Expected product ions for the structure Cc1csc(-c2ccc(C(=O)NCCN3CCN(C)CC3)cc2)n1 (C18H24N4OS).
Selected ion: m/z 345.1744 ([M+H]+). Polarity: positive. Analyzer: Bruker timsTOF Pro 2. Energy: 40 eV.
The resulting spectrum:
strong (above 30% of base peak): [245.075 202.033]
medium (5-30%): [174.038 247.072 204.029]
weak (below 5%): [101.108 127.124]
CCS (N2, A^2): 191.6
